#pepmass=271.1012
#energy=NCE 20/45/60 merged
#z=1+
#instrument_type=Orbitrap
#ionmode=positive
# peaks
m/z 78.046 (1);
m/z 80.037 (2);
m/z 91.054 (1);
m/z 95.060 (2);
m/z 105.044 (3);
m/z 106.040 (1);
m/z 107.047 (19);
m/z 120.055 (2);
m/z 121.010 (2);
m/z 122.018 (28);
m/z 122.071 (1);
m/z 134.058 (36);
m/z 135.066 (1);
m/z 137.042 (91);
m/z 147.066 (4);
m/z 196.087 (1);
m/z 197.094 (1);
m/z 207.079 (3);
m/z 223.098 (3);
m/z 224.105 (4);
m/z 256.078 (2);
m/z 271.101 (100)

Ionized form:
[M+H]+
What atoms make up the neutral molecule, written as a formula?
C14H14N4S
Give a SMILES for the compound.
c1cc(CNc2cnc3[nH]ncc3c2)ccc1SC
